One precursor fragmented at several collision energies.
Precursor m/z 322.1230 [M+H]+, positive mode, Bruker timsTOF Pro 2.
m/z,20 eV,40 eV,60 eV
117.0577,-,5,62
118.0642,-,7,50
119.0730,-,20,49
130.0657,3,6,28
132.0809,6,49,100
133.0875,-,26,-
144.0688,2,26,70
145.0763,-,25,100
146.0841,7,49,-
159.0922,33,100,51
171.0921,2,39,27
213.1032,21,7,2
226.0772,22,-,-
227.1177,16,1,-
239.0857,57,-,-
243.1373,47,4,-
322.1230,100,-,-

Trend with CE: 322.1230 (C15H20N3O3S+) dominant early, 145.0763 (C9H9N2+) dominant late.
Which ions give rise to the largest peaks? 243.1373 C14H17N3O+, 239.0857 C11H15N2O2S+, 227.1177 C14H15N2O+, 226.0772 C10H14N2O2S+, 213.1032 C13H13N2O+, 171.0921 C11H11N2+, 159.0922 C10H11N2+, 146.0841 C9H10N2+. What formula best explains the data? C15H19N3O3S. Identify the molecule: 2-methanesulfonyl-N-[(5-methyl-1,2-oxazol-3-yl)methyl]-1,2,3,4-tetrahydroisoquinolin-5-amine. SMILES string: Cc1cc(CNc2cccc3c2CCN(S(C)(=O)=O)C3)no1.
